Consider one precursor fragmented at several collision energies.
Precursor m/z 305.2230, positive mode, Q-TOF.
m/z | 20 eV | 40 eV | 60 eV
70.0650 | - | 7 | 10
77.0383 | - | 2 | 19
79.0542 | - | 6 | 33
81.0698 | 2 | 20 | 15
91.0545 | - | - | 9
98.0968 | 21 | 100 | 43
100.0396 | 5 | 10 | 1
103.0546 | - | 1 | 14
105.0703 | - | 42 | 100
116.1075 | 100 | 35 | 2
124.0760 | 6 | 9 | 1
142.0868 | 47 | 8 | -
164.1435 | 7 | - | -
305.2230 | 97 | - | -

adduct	[M+H]+
formula	C18H28N2O2
smiles	Cc1cccc(C(C)(C)CNC(=O)N2CCC(O)CC2C)c1
